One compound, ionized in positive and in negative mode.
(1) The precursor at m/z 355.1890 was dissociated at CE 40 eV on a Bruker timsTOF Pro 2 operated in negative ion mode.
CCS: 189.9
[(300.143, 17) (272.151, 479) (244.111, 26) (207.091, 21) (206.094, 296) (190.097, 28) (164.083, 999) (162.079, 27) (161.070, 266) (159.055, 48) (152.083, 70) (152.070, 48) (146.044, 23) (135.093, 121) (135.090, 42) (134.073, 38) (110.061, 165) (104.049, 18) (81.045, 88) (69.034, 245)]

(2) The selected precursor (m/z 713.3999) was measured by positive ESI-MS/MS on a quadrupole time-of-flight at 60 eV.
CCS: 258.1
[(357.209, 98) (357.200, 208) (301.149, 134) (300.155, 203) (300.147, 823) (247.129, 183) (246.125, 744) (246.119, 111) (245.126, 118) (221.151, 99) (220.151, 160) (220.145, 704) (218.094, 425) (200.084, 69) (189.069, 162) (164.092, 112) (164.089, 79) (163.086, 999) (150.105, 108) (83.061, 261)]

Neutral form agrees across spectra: 356.1963 from 355.1890 as [M-H]-, 356.1963 from 713.3999 as [2M+H]+.
Formula:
C18H24N6O2
Label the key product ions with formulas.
from the [2M+H]+ precursor, 300.147 C15H18N5O2+, 246.125 C13H16N3O2+, 220.145 C12H18N3O+, 218.094 C11H12N3O2+, 163.086 C9H11N2O+
In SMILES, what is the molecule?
C(=O)(Nc1cnn(C)c1C)C1CCC(=O)N(C2CC2)C1c1nccn1C
